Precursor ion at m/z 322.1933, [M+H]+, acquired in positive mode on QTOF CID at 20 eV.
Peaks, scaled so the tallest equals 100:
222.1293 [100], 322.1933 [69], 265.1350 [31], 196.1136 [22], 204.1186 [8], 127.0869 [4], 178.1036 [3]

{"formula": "C17H24FN3O2", "smiles": "C1CC(O)CCN1c1ccc(F)cc1C(C)NC(=O)NCC=C"}
